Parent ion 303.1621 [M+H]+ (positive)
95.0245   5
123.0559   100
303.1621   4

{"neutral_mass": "302.1543", "formula": "C16H19FN4O", "precursor_ion": "C16H20FN4O+", "fragments": "123.0559 C6H7N2O+; 95.0245 C4H3N2O+", "smiles": "CCn1cc(C(=O)N2CCN(c3ccc(F)cc3)CC2)cn1", "instrument": "Bruker timsTOF Pro 2", "collision_energy": "20 eV", "ccs": "176.1"}
